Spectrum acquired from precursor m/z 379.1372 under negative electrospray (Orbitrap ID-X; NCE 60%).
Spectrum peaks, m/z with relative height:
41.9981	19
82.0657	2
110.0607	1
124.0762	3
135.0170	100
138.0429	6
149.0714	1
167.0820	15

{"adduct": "[M-H]-", "formula": "C18H19F3N4O2", "smiles": "CNC(=O)C1(NC(=O)c2cccc(-n3nccc3C(F)(F)F)c2)CCCC1"}
